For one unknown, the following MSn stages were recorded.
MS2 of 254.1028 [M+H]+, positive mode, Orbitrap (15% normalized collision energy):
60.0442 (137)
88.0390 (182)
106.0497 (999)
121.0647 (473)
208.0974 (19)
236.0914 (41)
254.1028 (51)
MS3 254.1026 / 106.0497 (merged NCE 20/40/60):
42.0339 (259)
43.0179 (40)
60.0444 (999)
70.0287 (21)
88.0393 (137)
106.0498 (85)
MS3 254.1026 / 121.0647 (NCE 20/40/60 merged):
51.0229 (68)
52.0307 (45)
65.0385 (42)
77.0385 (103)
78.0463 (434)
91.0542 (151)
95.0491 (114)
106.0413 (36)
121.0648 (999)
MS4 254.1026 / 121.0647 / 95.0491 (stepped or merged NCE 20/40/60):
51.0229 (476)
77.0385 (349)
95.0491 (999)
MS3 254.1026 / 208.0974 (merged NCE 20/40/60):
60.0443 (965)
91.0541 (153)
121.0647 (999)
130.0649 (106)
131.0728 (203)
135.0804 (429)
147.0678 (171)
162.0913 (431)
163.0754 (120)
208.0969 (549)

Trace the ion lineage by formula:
C12H16NO5+, minus C9H8O2 gives C3H8NO3+
C12H16NO5+, minus C4H7NO4 gives C8H9O+, minus C2H2 gives C6H7O+
C12H16NO5+, minus CH2O2 gives C11H14NO3+
Formula: C12H15NO5
Smiles: COc1ccc(CC(=O)NC(CO)C(=O)O)cc1
